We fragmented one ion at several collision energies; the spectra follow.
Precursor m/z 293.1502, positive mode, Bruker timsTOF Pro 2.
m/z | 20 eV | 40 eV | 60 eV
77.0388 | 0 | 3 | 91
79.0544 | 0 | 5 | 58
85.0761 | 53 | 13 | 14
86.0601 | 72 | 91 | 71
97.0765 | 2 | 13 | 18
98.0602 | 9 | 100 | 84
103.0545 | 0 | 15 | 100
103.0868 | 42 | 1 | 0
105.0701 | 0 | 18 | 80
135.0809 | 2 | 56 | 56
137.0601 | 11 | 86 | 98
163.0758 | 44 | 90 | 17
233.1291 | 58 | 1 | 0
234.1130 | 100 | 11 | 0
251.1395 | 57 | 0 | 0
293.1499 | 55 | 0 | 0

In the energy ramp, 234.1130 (C13H16NO3+) starts as the base peak and 103.0545 (C8H7+) ends as it.
adduct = [M+H]+
fragments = 251.1395 C13H19N2O3+, 234.1130 C13H16NO3+, 233.1291 C13H17N2O2+, 163.0758 C10H11O2+, 137.0601 C8H9O2+, 135.0809 C9H11O+, 105.0701 C8H9+, 103.0868 C4H11N2O+
formula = C15H20N2O4
name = N-{2-[(7-methoxy-3,4-dihydro-2H-1-benzopyran-3-yl)formamido]ethyl}acetamide
smiles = COc1ccc2c(c1)OCC(C(=O)NCCNC(C)=O)C2
